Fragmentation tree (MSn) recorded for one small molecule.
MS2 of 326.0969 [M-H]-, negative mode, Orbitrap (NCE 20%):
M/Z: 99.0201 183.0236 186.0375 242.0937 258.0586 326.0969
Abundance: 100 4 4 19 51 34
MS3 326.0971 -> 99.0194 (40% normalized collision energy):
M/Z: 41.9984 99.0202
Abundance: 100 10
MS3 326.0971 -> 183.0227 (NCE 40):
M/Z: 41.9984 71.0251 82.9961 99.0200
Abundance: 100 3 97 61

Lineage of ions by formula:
C17H16N3O2S- -(C14H13NS)-> C3H3N2O2-
C17H16N3O2S- -(C10H9N)-> C7H7N2O2S-
- Give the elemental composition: C17H17N3O2S
- Deduced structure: O=C(CNC(=O)c1cccs1)NCCc1c[nH]c2ccccc12
